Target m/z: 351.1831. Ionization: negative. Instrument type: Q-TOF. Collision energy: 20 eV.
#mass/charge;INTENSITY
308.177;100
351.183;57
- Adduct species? [M-H]-
- Provide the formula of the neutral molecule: C20H24N4O2
- Give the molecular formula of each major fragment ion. 308.177 C19H22N3O-
- Detected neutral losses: CHNO (isocyanic acid) to 308.177
- Calculate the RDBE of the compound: 11
- Elucidated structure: Cc1cccc(N2CCN(C(=O)c3ccc(NC(N)=O)cc3)CC2)c1C
